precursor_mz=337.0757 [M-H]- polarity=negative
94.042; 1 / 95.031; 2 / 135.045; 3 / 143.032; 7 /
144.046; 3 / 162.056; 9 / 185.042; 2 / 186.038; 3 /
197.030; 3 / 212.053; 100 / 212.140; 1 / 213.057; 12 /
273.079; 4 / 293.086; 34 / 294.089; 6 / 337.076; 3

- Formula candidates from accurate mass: C14H12F2N4O4 (+0.9 ppm), C14H16Cl2N6 (+4.8 ppm), C13H23Cl2F3S (-5.9 ppm); 106 CHNOPSFCl formulas within 10 ppm
- Elemental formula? C14H12F2N4O4
- What's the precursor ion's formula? C14H11F2N4O4-
- Which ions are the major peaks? 293.086 C13H11F2N4O2-; 273.079 C13H10FN4O2-; 212.053 C10H8F2NO2-; 186.038 C8H6F2NO2-; 162.056 C9H8NO2-; 143.032 C7H5F2O-
- What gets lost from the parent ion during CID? CO2 (carbon dioxide) to 293.086
- Resolved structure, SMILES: O=C(O)C1Cn2cnnc2CN1C(=O)c1cccc(OC(F)F)c1
- Instrument: Bruker timsTOF Pro 2
- Collision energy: 20/40/60 eV combined
- CCS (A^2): 170.7
